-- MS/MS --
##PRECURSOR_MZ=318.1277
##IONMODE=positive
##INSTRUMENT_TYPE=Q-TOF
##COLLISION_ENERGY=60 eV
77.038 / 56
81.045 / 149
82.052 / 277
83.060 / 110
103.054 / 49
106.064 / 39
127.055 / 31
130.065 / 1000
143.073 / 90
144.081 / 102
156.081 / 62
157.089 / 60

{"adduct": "[M+H]+", "formula": "C16H19N3O2S", "smiles": "Cn1cc(S(=O)(=O)N2CC3(CCCC3)c3ccccc32)cn1"}
